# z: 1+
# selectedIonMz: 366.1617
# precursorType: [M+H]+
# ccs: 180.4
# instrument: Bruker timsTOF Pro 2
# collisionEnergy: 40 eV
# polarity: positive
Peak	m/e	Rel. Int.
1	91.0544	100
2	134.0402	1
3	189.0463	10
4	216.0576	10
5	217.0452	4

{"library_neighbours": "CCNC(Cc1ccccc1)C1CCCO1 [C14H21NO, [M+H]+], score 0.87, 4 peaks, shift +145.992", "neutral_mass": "365.1540", "candidate_formulas": "C12H23N5O8 (-0.7 ppm), C21H20FN3O2 (+1.3 ppm), C18H24ClF4N (+3.0 ppm), C11H23F4N5O2S (+9.8 ppm); 75 CHNOPSFCl formulas within 10 ppm", "formula": "C21H20FN3O2", "smiles": "c1cccc(CN(C(=O)c2nn(-c3ccc(F)cc3)ccc2=O)C(C)C)c1"}
